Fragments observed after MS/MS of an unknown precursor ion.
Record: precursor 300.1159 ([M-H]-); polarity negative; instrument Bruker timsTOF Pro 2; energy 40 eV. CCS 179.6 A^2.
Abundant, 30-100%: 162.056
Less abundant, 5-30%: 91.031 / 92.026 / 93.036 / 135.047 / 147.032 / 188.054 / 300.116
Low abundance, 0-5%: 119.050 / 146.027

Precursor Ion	C16H15FN3O2-
Formula	C16H16FN3O2
Rdbe	10
Smiles	O=C(c1cccc(O)c1)N1CCN(c2cccc(F)n2)CC1
